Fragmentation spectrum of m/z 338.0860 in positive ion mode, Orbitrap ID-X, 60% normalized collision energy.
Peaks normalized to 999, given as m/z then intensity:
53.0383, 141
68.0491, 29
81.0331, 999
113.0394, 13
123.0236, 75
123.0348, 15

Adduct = [M+H]+
Neutral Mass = 337.0784
Precursor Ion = C16H17FNO4S+
Fragments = 123.0236 C7H4FO+; 81.0331 C5H5O+; 53.0383 C4H5+
Formula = C16H16FNO4S
Groups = amide; benzene ring; pyrrolidine; furan; aryl fluoride
Smiles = O=C(c1cccc(F)c1)N1CCC(S(=O)(=O)Cc2ccco2)C1
